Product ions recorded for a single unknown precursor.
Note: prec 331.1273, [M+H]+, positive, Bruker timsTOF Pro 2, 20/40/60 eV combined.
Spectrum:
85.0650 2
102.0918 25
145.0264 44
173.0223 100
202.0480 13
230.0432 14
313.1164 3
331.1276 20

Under [M+H]+, neutral M equals 331.1273 - 1.0073 = 330.1200 Da.
Taking C15H17F3N2O3 from the 66 candidates at 10 ppm (+2.7 ppm error, RDBE 7).
Main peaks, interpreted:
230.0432 C10H7F3NO2+, loss of C5H11NO
202.0480 C9H7F3NO+, loss of C6H11NO2
145.0264 C7H4F3+, loss of C8H14N2O3
102.0918 C5H12NO+, loss of C10H6F3NO2
Which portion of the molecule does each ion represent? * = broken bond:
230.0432 *C(=O)CNC(=O)c1ccc(C(F)(F)F)cc1
202.0480 *CNC(=O)c1ccc(C(F)(F)F)cc1
145.0264 *c1ccc(C(F)(F)F)cc1
102.0918 *NCC1CCOC1
The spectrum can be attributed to N-[(oxolan-3-yl)methyl]-2-{[4-(trifluoromethyl)phenyl]formamido}acetamide, C15H17F3N2O3, O=C(CNC(=O)c1ccc(C(F)(F)F)cc1)NCC1CCOC1.
